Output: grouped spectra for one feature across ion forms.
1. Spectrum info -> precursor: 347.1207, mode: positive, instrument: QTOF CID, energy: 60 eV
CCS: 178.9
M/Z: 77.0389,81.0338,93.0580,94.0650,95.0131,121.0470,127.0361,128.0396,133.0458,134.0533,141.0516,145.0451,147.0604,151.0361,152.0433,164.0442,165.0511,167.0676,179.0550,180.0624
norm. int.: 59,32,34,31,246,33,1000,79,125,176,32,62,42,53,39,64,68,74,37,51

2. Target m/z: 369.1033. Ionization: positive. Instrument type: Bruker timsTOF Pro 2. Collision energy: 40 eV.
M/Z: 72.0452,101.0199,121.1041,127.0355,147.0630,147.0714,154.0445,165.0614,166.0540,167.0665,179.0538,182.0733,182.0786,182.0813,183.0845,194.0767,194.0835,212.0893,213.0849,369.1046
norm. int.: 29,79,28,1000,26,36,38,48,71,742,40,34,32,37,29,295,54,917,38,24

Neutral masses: 346.1134 from 347.1207 as [M+H]+; 346.1141 from 369.1033 as [M+Na]+.
1. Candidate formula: C18H16F2N2O3
2. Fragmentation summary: from the [M+Na]+ precursor, 212.0893 C11H12F2NO+, 194.0767 C11H10F2N+, 182.0733 C8H11F2NNa+, 167.0665 C10H9F2+, 127.0355 C7H5F2+
3. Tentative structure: OC1CC(c2cc(F)ccc2F)N(Cc2cc(-c3ccco3)on2)C1
